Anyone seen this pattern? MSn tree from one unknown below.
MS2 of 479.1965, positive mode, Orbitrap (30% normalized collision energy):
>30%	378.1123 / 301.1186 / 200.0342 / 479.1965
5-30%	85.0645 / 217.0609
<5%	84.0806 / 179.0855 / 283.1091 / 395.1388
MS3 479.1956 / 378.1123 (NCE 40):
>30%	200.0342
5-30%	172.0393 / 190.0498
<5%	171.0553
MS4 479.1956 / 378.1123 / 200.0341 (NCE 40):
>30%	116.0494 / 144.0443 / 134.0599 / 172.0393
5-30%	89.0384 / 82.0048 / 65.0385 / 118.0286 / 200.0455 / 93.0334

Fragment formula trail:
C30H27N2O4+, minus C5H11NO gives C25H16NO3+, minus C14H10 gives C11H6NO3+
ADDUCT	[M+H]+
FORMULA	C30H26N2O4
SMILES	O=C(NCC1CCCO1)c1cccc(N2C(=O)C3C4c5ccccc5C(c5ccccc54)C3C2=O)c1
